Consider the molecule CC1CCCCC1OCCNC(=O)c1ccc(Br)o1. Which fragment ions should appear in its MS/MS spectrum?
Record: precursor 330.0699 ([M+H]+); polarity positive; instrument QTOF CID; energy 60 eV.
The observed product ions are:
(66.011,3) C4H2O+ / (116.934,30) C3H2Br+ / (144.929,8) C4H2BrO+ / (172.924,100) C5H2BrO2+ / (215.966,3) C7H7BrNO2+
CCS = 171.2
